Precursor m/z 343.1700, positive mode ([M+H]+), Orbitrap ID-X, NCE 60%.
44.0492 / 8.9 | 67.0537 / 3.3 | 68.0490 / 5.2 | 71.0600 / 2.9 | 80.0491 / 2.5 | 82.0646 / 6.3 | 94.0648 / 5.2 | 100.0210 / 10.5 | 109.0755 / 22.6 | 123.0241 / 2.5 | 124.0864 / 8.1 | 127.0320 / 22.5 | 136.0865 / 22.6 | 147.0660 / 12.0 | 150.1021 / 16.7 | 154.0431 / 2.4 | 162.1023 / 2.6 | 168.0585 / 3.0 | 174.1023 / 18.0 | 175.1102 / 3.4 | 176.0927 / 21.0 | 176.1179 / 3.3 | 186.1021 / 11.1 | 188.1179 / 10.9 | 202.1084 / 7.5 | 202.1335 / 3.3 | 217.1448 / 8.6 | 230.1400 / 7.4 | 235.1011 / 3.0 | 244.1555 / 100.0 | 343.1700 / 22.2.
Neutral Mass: 342.1627
Candidate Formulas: C17H22N6S (+0.2 ppm), C18H28Cl2N2 (-0.7 ppm), C15H31ClO4S (-1.3 ppm), C16H23F5O2 (+2.6 ppm), C15H29Cl2FN2O (-4.0 ppm); 26 CHNOPSFCl formulas within 5 ppm
Formula: C17H22N6S
Smiles: Cc1ncnc(N2CC3CN(c4nc(C5CC5)ns4)CC3C2)c1C
